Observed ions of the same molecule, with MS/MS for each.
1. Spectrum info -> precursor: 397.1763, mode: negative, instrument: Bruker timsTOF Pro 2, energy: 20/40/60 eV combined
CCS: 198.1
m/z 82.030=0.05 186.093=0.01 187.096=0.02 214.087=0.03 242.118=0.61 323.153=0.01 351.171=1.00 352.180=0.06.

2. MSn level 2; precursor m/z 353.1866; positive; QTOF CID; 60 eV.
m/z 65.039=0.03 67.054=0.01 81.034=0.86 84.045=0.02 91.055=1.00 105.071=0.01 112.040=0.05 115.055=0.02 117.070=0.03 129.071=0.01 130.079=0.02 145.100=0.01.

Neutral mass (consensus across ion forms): 352.1781 from 397.1763 as [M+HCOO]-; 352.1793 from 353.1866 as [M+H]+
Formula	C21H24N2O3
Fragments	from the [M+HCOO]- precursor, 352.180 C21H24N2O3-, 351.171 C21H23N2O3-, 242.118 C15H16NO2-, 82.030 C4H4NO-
Name	1-[(furan-2-yl)methyl]-5-oxo-N-[(1-phenylcyclobutyl)methyl]pyrrolidine-3-carboxamide
Smiles	O=C(NCC1(c2ccccc2)CCC1)C1CC(=O)N(Cc2ccco2)C1
